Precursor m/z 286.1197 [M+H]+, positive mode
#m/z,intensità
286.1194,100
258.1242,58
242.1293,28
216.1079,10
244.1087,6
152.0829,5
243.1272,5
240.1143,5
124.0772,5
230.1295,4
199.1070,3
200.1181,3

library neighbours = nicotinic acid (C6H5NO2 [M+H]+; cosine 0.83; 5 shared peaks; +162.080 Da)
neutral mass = 285.1113
formula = C15H15N3O3
fragments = 258.1242 C14H16N3O2+, 244.1087 C13H14N3O2+, 242.1293 C14H16N3O+
smiles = Cc1cc(-c2noc(-c3noc4c3CCCC4)n2)c(C)o1
name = 3-[3-(2,5-dimethylfuran-3-yl)-1,2,4-oxadiazol-5-yl]-4,5,6,7-tetrahydro-1,2-benzoxazole
instrument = Bruker timsTOF Pro 2
collision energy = 20 eV
